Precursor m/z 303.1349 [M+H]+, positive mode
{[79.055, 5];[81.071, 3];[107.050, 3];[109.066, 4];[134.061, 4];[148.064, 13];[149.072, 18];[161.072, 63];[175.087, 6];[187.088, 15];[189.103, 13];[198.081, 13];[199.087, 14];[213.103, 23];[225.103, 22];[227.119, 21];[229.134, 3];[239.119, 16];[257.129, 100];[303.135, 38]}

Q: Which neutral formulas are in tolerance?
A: C16H18N2O4 (+3.2 ppm), C10H19N6O3P (+6.6 ppm), C16H19ClN4 (-7.3 ppm), C17H19FN2S (+7.7 ppm), C11H16F2N6O2 (-8.8 ppm); 40 CHNOPSFCl formulas within 10 ppm
Q: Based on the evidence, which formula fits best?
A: C16H18N2O4
Q: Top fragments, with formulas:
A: 257.129 C15H17N2O2+, 239.119 C15H15N2O+, 227.119 C14H15N2O+, 225.103 C14H13N2O+, 213.103 C13H13N2O+, 187.088 C11H11N2O+, 161.072 C9H9N2O+, 149.072 C8H9N2O+
Q: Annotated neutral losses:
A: CH2O2 (formic acid (or H2O + CO)) to 257.129
Q: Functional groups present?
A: carboxylic acid, benzene ring, pyrrolidine
Q: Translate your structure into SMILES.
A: Cc1ccc2oc(N3CC4COCCC4(C(=O)O)C3)nc2c1
Q: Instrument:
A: Bruker timsTOF Pro 2
Q: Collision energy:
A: 40 eV
Q: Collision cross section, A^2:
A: 171.4
